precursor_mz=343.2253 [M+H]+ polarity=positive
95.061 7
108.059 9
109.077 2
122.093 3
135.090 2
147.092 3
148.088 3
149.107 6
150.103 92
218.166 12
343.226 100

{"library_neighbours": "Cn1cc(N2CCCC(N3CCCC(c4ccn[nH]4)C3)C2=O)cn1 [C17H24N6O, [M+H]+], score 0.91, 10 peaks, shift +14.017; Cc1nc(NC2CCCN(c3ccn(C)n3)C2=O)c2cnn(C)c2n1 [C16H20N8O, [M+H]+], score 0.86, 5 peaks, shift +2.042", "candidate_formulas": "C16H31N4O2P (-1.3 ppm), C18H26N6O (+3.5 ppm), C20H35ClS (+9.4 ppm); 25 CHNOPSFCl formulas within 10 ppm", "formula": "C18H26N6O", "groups": "lactam, tertiary amine, piperidine, pyrazole", "smiles": "Cc1cc(C2CCCN(C3CCCN(c4cnn(C)c4)C3=O)C2)n[nH]1", "name": "3-(5-methyl-1H-pyrazol-3-yl)-1'-(1-methyl-1H-pyrazol-4-yl)-[1,3'-bipiperidin]-2'-one", "instrument": "Bruker timsTOF Pro 2", "collision_energy": "20/40/60 eV combined", "ccs": "187.9"}
